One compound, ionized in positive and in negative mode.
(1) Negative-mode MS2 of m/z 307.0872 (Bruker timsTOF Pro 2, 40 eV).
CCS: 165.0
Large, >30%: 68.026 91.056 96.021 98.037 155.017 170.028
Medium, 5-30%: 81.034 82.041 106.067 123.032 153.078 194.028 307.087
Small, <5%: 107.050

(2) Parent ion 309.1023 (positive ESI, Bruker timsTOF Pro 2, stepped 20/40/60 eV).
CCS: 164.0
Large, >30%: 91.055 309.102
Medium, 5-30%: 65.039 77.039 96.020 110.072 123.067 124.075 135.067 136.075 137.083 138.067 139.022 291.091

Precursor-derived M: 308.0945 from 307.0872 as [M-H]-, 308.0950 from 309.1023 as [M+H]+.
1. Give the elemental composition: C13H16N4O3S
2. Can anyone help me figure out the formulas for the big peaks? from the [M+H]+ precursor, 138.067 C6H8N3O+; 137.083 C6H9N4+; 135.067 C6H7N4+; 110.072 C5H8N3+; 91.055 C7H7+
3. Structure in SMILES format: Cc1ccccc1S(=O)(=O)NC1CCOC1c1ncn[nH]1
